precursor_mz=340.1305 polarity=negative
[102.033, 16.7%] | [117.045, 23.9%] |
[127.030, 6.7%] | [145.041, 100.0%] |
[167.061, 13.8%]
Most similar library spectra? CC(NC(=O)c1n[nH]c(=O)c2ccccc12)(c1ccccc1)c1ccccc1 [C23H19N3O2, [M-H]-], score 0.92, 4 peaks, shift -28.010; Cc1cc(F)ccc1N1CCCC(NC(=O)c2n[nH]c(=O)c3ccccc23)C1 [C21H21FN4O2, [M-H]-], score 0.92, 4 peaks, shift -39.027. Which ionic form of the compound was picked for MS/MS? [M-H]-. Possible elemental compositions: C18H19N3O4 (+0.6 ppm), C13H22F3N3O2S (-2.1 ppm), C8H20ClF4N7O (+7.0 ppm); 58 CHNOPSFCl formulas within 10 ppm. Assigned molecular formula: C18H19N3O4. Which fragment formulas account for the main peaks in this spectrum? 145.041 C8H5N2O-, 127.030 C8H3N2-, 117.045 C7H5N2-, 102.033 C7H4N-. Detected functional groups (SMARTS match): amide; methoxy; benzene ring; furan. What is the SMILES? c1cc(CC)oc1C(COC)NC(=O)c1n[nH]c(=O)c2ccccc12. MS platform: Bruker timsTOF Pro 2. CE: 60 eV. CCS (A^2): 191.8.
